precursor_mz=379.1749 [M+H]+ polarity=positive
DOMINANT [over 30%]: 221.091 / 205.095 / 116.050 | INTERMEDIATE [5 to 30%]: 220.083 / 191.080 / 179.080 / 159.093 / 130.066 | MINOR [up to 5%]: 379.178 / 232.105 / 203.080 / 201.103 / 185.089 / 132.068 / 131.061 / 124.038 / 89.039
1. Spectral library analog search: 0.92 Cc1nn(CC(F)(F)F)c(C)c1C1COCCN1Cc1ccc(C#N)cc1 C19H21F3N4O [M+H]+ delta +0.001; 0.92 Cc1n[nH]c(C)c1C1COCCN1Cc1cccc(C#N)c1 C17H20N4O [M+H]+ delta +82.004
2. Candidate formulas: C20H26O7 (-0.6 ppm), C19H21F3N4O (+2.3 ppm), C17H29ClFN2O2P (+9.8 ppm); 88 CHNOPSFCl formulas within 10 ppm
3. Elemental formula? C19H21F3N4O
4. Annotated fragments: 221.091 C9H12F3N2O+, 220.083 C9H11F3N2O+, 205.095 C9H12F3N2+, 191.080 C8H10F3N2+, 179.080 C7H10F3N2+
5. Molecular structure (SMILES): Cc1nn(CC(F)(F)F)c(C)c1C1COCCN1Cc1cccc(C#N)c1
6. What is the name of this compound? 3-({3-[3,5-dimethyl-1-(2,2,2-trifluoroethyl)-1H-pyrazol-4-yl]morpholin-4-yl}methyl)benzonitrile
7. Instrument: Bruker timsTOF Pro 2
8. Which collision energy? 40 eV
9. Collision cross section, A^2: 186.0
